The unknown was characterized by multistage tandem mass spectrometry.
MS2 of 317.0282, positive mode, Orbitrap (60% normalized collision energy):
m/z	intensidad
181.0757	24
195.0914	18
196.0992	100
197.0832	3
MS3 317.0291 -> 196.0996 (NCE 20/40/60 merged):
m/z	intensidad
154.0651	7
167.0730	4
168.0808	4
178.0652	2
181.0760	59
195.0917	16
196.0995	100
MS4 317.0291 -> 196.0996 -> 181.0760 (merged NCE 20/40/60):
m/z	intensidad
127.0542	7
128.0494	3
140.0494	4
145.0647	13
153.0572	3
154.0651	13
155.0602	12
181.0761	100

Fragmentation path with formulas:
C15H14BrN2O+ -(C2H2BrO)-> C13H12N2+ -(CH3)-> C12H9N2+
- Anyone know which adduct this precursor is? [M+H]+
- Chemical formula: C15H13BrN2O
- Predicted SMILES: Brc1ccc2c(c1)c1cc(NC(C)=O)ccc1n2C
